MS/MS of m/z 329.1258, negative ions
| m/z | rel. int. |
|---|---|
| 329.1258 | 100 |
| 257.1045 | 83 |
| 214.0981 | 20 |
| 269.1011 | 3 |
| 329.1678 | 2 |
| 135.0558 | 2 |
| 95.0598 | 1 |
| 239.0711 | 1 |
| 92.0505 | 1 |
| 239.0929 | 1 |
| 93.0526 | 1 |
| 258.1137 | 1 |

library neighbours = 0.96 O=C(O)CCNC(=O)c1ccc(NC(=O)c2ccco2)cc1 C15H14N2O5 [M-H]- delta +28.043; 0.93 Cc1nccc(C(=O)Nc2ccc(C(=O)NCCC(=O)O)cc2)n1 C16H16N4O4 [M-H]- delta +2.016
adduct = [M-H]-
neutral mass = 330.1328
formula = C16H18N4O4
fragments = 257.1045 C13H13N4O2-, 214.0981 C12H12N3O-
smiles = Cc1nn(C)cc1C(=O)Nc1ccc(C(=O)NCCC(=O)O)cc1
instrument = Bruker timsTOF Pro 2
collision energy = 20/40/60 eV combined
ccs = 187.6
